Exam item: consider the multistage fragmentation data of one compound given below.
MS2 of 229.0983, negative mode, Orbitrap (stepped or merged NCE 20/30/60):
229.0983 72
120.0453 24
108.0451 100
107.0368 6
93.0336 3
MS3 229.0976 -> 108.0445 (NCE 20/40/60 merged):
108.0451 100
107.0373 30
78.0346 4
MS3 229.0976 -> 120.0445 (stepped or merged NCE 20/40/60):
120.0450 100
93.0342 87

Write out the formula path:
C13H13N2O2- -(C7H7NO)-> C6H6NO-
Q: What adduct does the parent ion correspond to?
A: [M-H]-
Q: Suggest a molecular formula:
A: C13H14N2O2
Q: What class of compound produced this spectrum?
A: Benzenoids > Benzene and substituted derivatives > Diphenylmethanes
Q: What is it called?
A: 2,2'-Methylenebis(4-aminophenol)
Q: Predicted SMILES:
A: Nc1ccc(O)c(Cc2cc(N)ccc2O)c1
